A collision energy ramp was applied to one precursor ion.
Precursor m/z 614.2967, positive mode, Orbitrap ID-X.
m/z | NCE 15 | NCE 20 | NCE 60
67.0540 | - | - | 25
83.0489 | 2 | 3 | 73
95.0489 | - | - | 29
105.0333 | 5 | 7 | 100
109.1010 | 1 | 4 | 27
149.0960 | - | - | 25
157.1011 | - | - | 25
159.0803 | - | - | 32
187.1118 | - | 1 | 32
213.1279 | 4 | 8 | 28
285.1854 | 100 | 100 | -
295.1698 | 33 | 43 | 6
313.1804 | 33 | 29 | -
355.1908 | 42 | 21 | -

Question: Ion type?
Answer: [M+NH4]+
Question: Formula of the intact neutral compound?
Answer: C33H40O10
Question: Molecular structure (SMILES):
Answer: CC(=O)OC1C(C)=CC(=O)C(OC(C)=O)C(C)(C)C=CC(C)C(=O)C2(OC(C)=O)CC(C)C(OC(=O)c3ccccc3)C12
